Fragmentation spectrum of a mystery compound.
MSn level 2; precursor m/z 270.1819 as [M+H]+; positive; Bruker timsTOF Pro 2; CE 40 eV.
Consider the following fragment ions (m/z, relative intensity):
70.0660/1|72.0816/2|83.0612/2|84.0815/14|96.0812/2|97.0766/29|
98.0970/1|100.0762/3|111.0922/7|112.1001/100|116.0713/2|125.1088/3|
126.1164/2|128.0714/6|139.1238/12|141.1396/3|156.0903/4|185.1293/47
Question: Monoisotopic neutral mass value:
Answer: 269.1739
Question: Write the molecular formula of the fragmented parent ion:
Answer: C13H24N3O3+
Question: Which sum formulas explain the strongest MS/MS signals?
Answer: 185.1293 C9H17N2O2+; 156.0903 C7H12N2O2+; 139.1238 C8H15N2+; 128.0714 C6H10NO2+; 112.1001 C6H12N2+; 111.0922 C6H11N2+; 97.0766 C5H9N2+; 84.0815 C5H10N+
Question: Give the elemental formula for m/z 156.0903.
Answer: C7H12N2O2+
Question: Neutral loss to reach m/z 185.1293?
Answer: C4H7NO
Question: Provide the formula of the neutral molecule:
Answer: C13H23N3O3
Question: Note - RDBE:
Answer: 4
Question: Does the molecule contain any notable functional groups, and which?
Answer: carboxylic acid, amide, tertiary amine, piperazine
Question: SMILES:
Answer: CC(C(=O)O)N1CCN(C(C)C(=O)NC2CC2)CC1
